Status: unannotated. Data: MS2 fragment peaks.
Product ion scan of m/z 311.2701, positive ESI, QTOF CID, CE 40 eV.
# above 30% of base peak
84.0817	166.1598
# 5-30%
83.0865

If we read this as [M+H]+, the neutral should be 311.2701 - 1.0073 = 310.2628 Da.
How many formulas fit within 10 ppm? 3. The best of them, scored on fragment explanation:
C18H34N2O2 +2.6 ppm, 100%
C11H31FN8O +7.5 ppm, 0%
C13H32F2N6 -9.1 ppm, 0%
Result: C18H34N2O2 explains the most MS/MS signal at +2.6 ppm, RDBE 3.
Fragment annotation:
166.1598 C11H20N+, loss of C7H15NO2
84.0817 C5H10N+, loss of C13H25NO2; tetrahydropyridinium (piperidine type)
83.0865 C6H11+, loss of C12H24N2O2
Matched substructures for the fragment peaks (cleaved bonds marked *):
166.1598 *C1CCN(C2CCCCC2)CC1
84.0817 *C1CCN(*)CC1
83.0865 *C1CCCCC1
Everything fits CCOC1CC(O)(CNC2CCN(C3CCCCC3)CC2)C1, a C18H34N2O2 molecule.
